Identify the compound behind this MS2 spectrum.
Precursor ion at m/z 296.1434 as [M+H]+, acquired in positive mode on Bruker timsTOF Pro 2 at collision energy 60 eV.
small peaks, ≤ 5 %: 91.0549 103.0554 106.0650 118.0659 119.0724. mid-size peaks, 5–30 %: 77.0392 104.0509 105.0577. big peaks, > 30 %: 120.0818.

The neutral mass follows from [M+H]+ as 296.1434 - 1.0073 = 295.1361 Da.
Of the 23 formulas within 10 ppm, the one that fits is C14H21N3O2S (+2.3 ppm, RDBE 6).
Can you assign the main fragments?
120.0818 C8H10N+, loss of C6H12N2O2S
118.0659 C8H8N+, loss of C6H14N2O2S
105.0577 C7H7N+, loss of C7H15N2O2S
104.0509 C7H6N+, loss of C7H16N2O2S
77.0392 C6H5+, loss of C8H17N3O2S; phenyl
The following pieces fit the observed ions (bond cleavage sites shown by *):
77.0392 *c1ccccc1
So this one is 1-phenyl-4-(pyrrolidine-1-sulfonyl)piperazine, C14H21N3O2S, with SMILES O=S(=O)(N1CCCC1)N1CCN(c2ccccc2)CC1.
